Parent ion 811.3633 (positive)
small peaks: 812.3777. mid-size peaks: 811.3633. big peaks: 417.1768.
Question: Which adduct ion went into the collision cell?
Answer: [2M+Na]+
Question: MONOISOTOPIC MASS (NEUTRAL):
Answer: 394.1866
Question: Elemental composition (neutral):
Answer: C19H22N8O2
Question: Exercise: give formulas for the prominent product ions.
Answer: 417.1768 C19H22N8NaO2+
Question: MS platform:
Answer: Bruker timsTOF Pro 2
Question: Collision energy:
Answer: 20 eV
Question: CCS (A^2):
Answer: 267.9
